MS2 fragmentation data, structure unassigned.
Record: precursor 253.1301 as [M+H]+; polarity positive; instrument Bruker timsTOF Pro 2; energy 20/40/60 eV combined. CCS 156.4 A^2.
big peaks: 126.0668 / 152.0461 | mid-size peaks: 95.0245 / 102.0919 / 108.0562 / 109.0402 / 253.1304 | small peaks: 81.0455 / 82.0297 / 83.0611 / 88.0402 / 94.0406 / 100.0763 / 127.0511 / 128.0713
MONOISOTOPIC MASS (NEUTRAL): 252.1222. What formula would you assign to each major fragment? 152.0461 C6H6N3O2+; 126.0668 C5H8N3O+; 109.0402 C5H5N2O+. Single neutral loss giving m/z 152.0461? C5H11NO. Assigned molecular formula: C11H16N4O3. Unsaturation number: 6. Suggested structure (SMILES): COc1nccc(NC(=O)N(CCO)C2CC2)n1.
